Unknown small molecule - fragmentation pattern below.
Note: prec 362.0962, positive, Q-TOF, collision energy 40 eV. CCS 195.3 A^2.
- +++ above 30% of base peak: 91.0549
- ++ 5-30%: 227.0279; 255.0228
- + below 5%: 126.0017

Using [M+H]+, the arithmetic 362.0962 - 1.0073 gives 361.0889 Da for M.
10 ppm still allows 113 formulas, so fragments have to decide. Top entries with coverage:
C13H15N9S2 -0.7 ppm, 100%
C14H14F3N3O5 +1.0 ppm, 100%
C20H15N3O2S +1.2 ppm, 100%
C14H21Cl2N5S -1.5 ppm, 100%
C11H15F4N3O6 -2.1 ppm, 100%
Coverage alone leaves C20H15N3O2S and C13H15N9S2 tied. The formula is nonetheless C20H15N3O2S (+1.2 ppm, RDBE 15).
Going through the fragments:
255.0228 C13H7N2O2S+, loss of C7H9N
227.0279 C12H7N2OS+, loss of C8H9NO
91.0549 C7H7+, loss of C13H9N3O2S; benzyl/tropylium
Q: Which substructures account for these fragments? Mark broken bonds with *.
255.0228 *C(=O)c1cccc(Oc2ncnc3sccc23)c1
227.0279 *c1cccc(Oc2ncnc3sccc23)c1
91.0549 *Cc1ccccc1
Output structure O=C(NCc1ccccc1)c1cccc(Oc2ncnc3sccc23)c1, formula C20H15N3O2S.
